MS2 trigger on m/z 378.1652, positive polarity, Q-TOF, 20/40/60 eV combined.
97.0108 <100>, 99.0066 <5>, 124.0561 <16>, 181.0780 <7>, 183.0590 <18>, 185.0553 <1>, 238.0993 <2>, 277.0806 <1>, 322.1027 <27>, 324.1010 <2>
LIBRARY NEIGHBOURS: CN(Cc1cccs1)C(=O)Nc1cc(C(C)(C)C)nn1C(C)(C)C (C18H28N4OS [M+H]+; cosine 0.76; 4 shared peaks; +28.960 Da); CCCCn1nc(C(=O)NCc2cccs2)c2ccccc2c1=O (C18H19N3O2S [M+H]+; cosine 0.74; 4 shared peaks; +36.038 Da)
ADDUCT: [M+H]+
NEUTRAL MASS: 377.1573
CANDIDATE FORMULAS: C12H24N7O5P (+0.7 ppm), C19H24FN3O2S (+1.6 ppm), C12H25F2N3O8 (-8.1 ppm), C13H29FNO8P (-9.4 ppm); 94 CHNOPSFCl formulas within 10 ppm
FORMULA: C19H24FN3O2S
FRAGMENTS: 322.1027 C15H17FN3O2S+, 183.0590 C8H11N2OS+, 181.0780 C9H10FN2O+, 124.0561 C7H7FN+, 97.0108 C5H5S+
SMILES: CC(C)(C)N(CC(=O)NCc1cccs1)CC(=O)Nc1ccc(F)cc1
NAME: 2-[tert-butyl({[(4-fluorophenyl)carbamoyl]methyl})amino]-N-[(thiophen-2-yl)methyl]acetamide
